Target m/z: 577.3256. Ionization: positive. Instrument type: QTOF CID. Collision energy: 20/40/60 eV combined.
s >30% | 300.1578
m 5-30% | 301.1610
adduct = [2M+Na]+
neutral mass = 277.1678
formula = C16H23NO3
